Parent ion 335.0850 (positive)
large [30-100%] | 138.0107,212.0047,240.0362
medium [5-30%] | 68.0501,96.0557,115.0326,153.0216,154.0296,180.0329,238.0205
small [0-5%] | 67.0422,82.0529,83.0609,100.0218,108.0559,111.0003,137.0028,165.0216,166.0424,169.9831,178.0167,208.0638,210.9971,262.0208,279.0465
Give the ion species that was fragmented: [M+H]+
Proposed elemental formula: C14H15ClN6S
Give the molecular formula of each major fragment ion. 240.0362 C10H11ClN3S+, 238.0205 C10H9ClN3S+, 212.0047 C8H7ClN3S+, 210.9971 C8H6ClN3S+, 180.0329 C8H7ClN3+, 96.0557 C4H6N3+
Give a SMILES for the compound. CCn1c(SCCc2c[nH]nn2)nnc1-c1cccc(Cl)c1
What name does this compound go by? 3-(3-chlorophenyl)-4-ethyl-5-{[2-(1H-1,2,3-triazol-4-yl)ethyl]sulfanyl}-4H-1,2,4-triazole
MS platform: Bruker timsTOF Pro 2
Collision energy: 40 eV
CCS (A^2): 178.2
